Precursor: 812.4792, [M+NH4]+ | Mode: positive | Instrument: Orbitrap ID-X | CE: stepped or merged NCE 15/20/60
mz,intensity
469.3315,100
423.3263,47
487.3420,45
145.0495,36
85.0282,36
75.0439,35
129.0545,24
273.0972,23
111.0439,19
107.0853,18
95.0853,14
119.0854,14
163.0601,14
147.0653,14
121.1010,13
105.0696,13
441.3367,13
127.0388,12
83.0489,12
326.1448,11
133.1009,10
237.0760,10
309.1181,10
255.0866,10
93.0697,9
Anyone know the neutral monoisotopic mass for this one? 794.4453. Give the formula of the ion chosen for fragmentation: C42H70NO14+. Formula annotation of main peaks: 487.3420 C30H47O5+, 469.3315 C30H45O4+, 423.3263 C29H43O2+, 273.0972 C12H17O7+, 145.0495 C6H9O4+, 129.0545 C6H9O3+, 85.0282 C4H5O2+, 75.0439 C3H7O2+. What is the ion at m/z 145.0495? C6H9O4+. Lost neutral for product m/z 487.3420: C12H23NO9. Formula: C42H66O14. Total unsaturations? 10. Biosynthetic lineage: Terpenoids; Triterpenoids; Ursane and Taraxastane triterpenoids. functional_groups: carboxylic acid, alcohol, glycoside. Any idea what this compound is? Quinovic acid glycoside 2. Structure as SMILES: CC1CCC2(C(=O)O)CCC3(C(=O)O)C(=CCC4C5(C)CCC(OC6OC(C)C(O)C(OC7OC(CO)C(O)C(O)C7O)C6O)C(C)(C)C5CCC43C)C2C1C. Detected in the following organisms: Uncaria tomentosa.
